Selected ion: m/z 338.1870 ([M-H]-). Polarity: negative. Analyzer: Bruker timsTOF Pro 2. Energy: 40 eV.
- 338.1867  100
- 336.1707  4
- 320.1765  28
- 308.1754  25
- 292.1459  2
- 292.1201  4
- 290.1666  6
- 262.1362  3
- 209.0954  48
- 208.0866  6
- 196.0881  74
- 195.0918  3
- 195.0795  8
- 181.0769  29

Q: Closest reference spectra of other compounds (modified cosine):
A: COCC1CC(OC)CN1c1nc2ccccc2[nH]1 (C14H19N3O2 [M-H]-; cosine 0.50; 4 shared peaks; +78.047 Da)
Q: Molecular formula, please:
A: C20H25N3O2
Q: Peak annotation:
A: 320.1765 C20H22N3O-; 308.1754 C19H22N3O-; 208.0866 C13H10N3-; 196.0881 C12H10N3-; 181.0769 C12H9N2-
Q: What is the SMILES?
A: Cc1cc(C)c2ncc(C#N)c(NCC3(CCO)CCOCC3)c2c1
